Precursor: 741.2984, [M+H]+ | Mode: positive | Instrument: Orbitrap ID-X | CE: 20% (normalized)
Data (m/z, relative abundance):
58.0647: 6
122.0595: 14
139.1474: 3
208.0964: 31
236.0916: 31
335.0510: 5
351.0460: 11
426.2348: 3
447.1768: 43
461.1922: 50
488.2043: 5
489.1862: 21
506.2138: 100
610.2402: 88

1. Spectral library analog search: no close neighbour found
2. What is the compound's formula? C37H48N4O8S2
3. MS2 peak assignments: 610.2402 C32H40N3O5S2+, 506.2138 C25H36N3O4S2+, 447.1768 C23H31N2O3S2+, 236.0916 C12H14NO4+, 208.0964 C11H14NO3+
4. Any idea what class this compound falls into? Carboxylic acids and derivatives / Amino acids, peptides, and analogues
5. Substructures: carboxylic acid; amide; phenol; aniline nitrogen; sulfonamide; thioether; benzene ring
6. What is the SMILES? CCCCC1(CCCC)CN(c2ccccc2)c2cc(SC)c(OCC(=O)NC(C(=O)NC(CC)C(=O)O)c3ccc(O)cc3)cc2S(=O)(=O)N1
7. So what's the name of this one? Odevixibat
